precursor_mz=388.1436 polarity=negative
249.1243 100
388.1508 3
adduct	[M-H]-
neutral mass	389.1506
formula	C20H24ClN3O3
groups	amide, lactam, benzene ring, piperidine, aryl chloride
smiles	O=C(NC1CCN(C(=O)C2CC2)CC1)C1CC(=O)N(c2cccc(Cl)c2)C1
instrument	Bruker timsTOF Pro 2
collision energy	20 eV
ccs	212.6
